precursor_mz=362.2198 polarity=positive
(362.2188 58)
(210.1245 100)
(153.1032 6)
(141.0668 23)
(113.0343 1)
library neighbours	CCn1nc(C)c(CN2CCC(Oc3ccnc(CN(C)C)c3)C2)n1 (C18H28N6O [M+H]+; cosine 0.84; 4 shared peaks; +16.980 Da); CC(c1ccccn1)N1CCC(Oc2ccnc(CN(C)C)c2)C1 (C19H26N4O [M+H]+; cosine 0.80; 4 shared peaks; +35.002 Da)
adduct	[M+H]+
candidate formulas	C13H30F3N5OS (+0.6 ppm), C10H29ClFN9O2 (+2.3 ppm), C18H27N5O3 (+3.1 ppm), C16H24FN9 (-3.7 ppm), C15H29ClFN7 (-8.8 ppm); 25 CHNOPSFCl formulas within 10 ppm
formula	C18H27N5O3
smiles	CN(C)Cc1cc(OC2CCN(CCCN3C(=O)CNC3=O)C2)ccn1
instrument	Bruker timsTOF Pro 2
collision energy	20 eV
ccs	186.6
